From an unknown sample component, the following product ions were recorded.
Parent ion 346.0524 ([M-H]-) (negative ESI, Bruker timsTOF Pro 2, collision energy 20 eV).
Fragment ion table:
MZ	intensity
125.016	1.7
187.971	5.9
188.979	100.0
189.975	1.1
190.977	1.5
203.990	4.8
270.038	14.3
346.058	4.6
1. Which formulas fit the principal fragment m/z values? 270.038 C12H13ClNO2S-, 203.990 C7H7ClNO2S-, 188.979 C7H6ClO2S-, 187.971 C7H5ClO2S-
2. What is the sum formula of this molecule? C14H18ClNO5S
3. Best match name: 1-(2-chloro-4-methylbenzenesulfonyl)-2-(methoxymethyl)pyrrolidine-2-carboxylic acid
4. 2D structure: COCC1(C(=O)O)CCCN1S(=O)(=O)c1ccc(C)cc1Cl
